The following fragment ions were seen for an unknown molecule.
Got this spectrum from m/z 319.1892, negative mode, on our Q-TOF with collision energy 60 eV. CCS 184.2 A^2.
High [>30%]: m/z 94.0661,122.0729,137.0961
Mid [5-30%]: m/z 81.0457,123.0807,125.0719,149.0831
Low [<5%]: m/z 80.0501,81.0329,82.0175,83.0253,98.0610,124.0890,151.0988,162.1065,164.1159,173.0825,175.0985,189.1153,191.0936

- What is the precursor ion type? [M-H]-
- Proposed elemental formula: C15H24N6O2
- Functional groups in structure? tertiary amine, morpholine
- What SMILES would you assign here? Cc1nnc(C2CN(Cc3n[nH]c(C(C)(C)C)n3)CC(C)O2)o1
